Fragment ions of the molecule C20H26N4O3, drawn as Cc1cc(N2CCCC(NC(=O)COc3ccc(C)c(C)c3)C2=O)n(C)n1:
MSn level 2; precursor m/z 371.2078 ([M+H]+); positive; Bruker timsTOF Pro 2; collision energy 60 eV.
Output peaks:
#mz, INTENSITY, Ion
105.071, 30, C8H9+
110.072, 47, C5H8N3+
113.072, 41, C5H9N2O+
122.073, 30, C6H8N3+
124.088, 86, C6H10N3+
164.119, 79, C9H14N3+
179.130, 100, C9H15N4+
207.125, 78, C10H15N4O+
Ion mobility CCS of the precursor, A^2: 200.6
